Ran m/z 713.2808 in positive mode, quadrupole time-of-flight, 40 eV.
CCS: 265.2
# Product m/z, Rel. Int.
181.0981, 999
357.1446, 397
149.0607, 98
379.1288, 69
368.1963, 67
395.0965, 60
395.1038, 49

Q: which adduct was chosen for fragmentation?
[2M+H]+
Based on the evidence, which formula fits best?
C19H20N2O5
Degrees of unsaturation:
11
Compound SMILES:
COc1ccc(NC(C)=O)cc1NC(=O)Cc1ccc2c(c1)OCCO2
Which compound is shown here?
2-(2,3-dihydro-1,4-benzodioxin-6-yl)-N-(5-acetamido-2-methoxyphenyl)acetamide
